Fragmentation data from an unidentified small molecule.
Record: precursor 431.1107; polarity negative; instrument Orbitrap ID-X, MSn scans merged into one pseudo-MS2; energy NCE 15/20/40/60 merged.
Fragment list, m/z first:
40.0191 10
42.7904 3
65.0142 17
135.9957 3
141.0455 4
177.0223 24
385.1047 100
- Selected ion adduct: [M+HCOO]-
- Monoisotopic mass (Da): 386.1121
- Which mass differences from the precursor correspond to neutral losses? CH2O2 (formic acid from the adduct) to 385.1047
- Give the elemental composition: C17H18ClF3N4O
- Structure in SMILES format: O=C(NCC1CCN(CC(F)(F)F)C1)c1cc(-c2ccccc2Cl)n[nH]1
